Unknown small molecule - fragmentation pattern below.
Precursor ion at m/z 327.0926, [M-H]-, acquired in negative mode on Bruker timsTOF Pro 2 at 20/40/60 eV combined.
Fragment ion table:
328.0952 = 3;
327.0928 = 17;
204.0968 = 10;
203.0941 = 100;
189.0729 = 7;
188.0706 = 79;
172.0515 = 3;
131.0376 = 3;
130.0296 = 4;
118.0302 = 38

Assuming [M-H]-, what neutral mass results? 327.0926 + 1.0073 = 328.0999 Da.
Accurate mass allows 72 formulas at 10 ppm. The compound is C16H16N4O2S (+1.5 ppm, 11 rings plus double bonds).
The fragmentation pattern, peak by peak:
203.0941 C10H11N4O-, loss of C6H4OS
172.0515 C9H6N3O-, loss of C7H9NOS
Putative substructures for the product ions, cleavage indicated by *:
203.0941 *NCc1n[nH]c(-c2ccc(OC)cc2)n1
172.0515 *c1n[nH]c(-c2ccc(OC)cc2)n1
Result: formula C16H16N4O2S, SMILES COc1ccc(-c2nc(CNC(=O)Cc3cccs3)n[nH]2)cc1
